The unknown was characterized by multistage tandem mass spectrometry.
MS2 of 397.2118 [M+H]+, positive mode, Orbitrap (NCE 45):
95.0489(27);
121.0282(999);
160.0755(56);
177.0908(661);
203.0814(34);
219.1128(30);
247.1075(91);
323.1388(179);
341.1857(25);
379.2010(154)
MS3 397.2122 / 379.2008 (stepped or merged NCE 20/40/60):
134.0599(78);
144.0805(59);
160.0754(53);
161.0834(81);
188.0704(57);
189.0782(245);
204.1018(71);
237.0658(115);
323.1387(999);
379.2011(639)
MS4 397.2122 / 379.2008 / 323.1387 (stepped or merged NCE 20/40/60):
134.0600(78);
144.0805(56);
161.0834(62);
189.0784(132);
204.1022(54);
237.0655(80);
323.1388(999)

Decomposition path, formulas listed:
C23H29N2O4+, minus H2O gives C23H27N2O3+, minus C4H8 gives C19H19N2O3+
- Which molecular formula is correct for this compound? C23H28N2O4
- What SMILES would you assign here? O(C)c1ccc(NC(=O)c2ccc(OCCCC)cc2)cc1N1CCCCC1=O
